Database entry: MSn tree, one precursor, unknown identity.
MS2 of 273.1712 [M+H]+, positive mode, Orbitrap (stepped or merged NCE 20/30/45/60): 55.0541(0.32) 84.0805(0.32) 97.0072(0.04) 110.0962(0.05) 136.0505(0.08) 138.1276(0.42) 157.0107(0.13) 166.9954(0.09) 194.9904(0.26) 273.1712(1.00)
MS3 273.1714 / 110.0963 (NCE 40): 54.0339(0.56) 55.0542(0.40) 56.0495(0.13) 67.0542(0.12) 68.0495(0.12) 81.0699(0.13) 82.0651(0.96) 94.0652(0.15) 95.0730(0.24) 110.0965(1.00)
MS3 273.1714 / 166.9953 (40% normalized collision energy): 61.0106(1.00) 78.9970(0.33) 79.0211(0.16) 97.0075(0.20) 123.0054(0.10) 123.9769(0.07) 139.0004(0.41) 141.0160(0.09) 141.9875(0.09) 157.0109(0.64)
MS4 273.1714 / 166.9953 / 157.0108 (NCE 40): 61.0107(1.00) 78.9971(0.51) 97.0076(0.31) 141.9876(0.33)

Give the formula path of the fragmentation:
C15H21N4O+, minus C8H9N3O gives C7H12N+
Question: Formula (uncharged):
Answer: C15H20N4O
Question: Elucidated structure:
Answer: O=c1[nH]c2cccnc2n1C1CCCN(CC2CC2)C1
